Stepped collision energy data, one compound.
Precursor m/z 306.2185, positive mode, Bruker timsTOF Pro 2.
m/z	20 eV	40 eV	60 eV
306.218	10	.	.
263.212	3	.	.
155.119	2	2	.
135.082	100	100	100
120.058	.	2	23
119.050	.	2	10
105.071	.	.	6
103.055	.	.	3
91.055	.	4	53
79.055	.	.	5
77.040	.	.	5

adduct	[M+H]+
fragments	135.082 C9H11O+, 91.055 C7H7+
formula	C17H27N3O2
smiles	COc1ccc(CNC(=O)N2CCC(CN(C)C)C2)cc1C
